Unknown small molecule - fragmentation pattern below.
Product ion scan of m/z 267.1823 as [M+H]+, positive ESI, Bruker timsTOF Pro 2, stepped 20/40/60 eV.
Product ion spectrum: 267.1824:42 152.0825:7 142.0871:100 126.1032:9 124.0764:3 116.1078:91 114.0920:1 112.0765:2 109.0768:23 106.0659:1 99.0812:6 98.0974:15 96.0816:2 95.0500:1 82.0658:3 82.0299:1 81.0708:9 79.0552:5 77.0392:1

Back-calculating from [M+H]+, 267.1823 - 1.0073 yields a neutral mass of 266.1750 Da.
Considering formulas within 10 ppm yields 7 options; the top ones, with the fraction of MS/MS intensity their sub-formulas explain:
C10H23FN4O3 -1.5 ppm, 56%
C13H22N4O2 +2.8 ppm, 100%
C11H27N2O3P -3.4 ppm, 46%
Going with C13H22N4O2 here - most fragments fit it, +2.8 ppm off, RDBE 5.
Fragment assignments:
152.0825 C7H10N3O+, loss of C6H13NO
142.0871 C7H12NO2+, loss of C6H11N3
126.1032 C6H12N3+, loss of C7H11NO2
116.1078 C6H14NO+, loss of C7H9N3O
109.0768 C6H9N2+, loss of C7H14N2O2
98.0974 C6H12N+, loss of C7H11N3O2
81.0708 C6H9+, loss of C7H14N4O2
Annotated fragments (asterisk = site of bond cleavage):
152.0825 *C(=O)NCCc1cnn(C)c1
142.0871 *C(=O)N1CCC(CO)CC1
126.1032 *NCCc1cnn(C)c1
116.1078 *N1CCC(CO)CC1
Answer: C13H22N4O2, Cn1cc(CCNC(=O)N2CCC(CO)CC2)cn1
